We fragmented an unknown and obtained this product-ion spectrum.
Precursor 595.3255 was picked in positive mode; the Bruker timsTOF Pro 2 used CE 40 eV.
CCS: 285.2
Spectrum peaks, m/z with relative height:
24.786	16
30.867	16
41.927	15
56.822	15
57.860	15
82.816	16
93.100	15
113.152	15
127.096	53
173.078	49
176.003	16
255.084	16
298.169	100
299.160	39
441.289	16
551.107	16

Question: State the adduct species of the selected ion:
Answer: [2M+H]+
Question: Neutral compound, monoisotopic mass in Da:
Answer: 297.1590
Question: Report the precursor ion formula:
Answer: C32H39N10O2+
Question: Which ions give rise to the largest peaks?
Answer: 298.169 C16H20N5O+
Question: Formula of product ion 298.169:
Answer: C16H20N5O+
Question: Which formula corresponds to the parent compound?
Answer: C16H19N5O
Question: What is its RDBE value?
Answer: 10
Question: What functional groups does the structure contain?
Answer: amide; benzene ring; indole
Question: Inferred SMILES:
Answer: Cc1ccc2[nH]c(C(=O)NCc3nnc(C)n3C)cc2c1C
